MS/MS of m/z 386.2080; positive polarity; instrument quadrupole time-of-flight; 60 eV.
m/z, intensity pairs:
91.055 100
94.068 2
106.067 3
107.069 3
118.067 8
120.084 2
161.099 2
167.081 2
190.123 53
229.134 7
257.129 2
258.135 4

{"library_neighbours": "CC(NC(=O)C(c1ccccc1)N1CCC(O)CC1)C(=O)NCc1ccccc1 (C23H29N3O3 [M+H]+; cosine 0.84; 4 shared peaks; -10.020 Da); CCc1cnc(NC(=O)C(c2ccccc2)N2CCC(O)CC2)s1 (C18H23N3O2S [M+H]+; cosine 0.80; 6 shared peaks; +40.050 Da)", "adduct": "[M+H]+", "formula": "C21H27N3O4", "smiles": "O=C(C(c1ccccc1)N1CCC(O)CC1)N1CCC(c2cc(O)no2)CC1"}
